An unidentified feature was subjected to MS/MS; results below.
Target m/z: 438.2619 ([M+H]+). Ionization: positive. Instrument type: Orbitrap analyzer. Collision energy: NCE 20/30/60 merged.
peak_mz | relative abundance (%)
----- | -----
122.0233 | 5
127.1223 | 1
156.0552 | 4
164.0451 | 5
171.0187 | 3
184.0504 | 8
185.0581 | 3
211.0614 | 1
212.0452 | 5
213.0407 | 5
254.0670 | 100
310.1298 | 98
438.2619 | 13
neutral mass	437.2539
precursor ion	C23H32N7O2+
fragments	310.1298 C16H16N5O2+, 254.0670 C12H8N5O2+, 184.0504 C10H6N3O+, 156.0552 C9H6N3+
formula	C23H31N7O2
rdbe	12
class	Pyridines and derivatives / Pyrazolylpyridines
groups	amide; tertiary amine; pyridine; piperazine; pyrazole
smiles	CCCN1CCN(C(=O)c2cnn(-c3cc(-c4nc(C(C)(C)C)no4)ccn3)c2C)CC1
